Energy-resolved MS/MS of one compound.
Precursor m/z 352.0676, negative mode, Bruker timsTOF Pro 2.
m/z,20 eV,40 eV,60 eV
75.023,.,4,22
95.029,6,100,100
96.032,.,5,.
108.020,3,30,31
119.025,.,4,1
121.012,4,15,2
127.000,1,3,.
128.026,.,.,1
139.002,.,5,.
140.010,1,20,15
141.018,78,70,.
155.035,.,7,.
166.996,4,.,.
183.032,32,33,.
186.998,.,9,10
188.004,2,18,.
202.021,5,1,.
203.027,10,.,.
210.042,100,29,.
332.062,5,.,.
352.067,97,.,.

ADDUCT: [M-H]-
FRAGMENTS: 210.042 C10H4N5O-, 183.032 C9H3N4O-, 141.018 C7H6FS-, 140.010 C7H5FS-, 121.012 C7H5S-, 108.020 C4H2N3O-, 75.023 C6H3-
FORMULA: C17H12FN5OS
NAME: N-[1-(3-cyanopyridin-2-yl)-1H-pyrazol-4-yl]-2-fluoro-6-(methylsulfanyl)benzamide
SMILES: CSc1cccc(F)c1C(=O)Nc1cnn(-c2ncccc2C#N)c1
